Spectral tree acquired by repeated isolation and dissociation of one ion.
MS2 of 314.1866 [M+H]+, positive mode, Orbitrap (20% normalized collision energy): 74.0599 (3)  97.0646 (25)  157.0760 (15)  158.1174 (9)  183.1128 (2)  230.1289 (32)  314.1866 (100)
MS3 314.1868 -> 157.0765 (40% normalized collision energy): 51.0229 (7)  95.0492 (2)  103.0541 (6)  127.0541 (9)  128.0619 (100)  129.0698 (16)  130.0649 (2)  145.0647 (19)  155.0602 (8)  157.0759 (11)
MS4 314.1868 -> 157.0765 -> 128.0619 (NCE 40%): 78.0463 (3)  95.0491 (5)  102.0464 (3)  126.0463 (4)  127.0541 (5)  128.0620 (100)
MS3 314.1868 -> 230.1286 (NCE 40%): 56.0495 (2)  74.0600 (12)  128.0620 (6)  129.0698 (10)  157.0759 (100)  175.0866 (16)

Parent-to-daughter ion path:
C18H24N3O2+ -(C8H15NO2)-> C10H9N2+ -(HN2)-> C10H8+
C18H24N3O2+ -(C5H8O)-> C13H16N3O+
{"formula": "C18H23N3O2", "smiles": "c1ccc(-c2cc(CN3CCOC4(CCCOC4)C3)[nH]n2)cc1"}
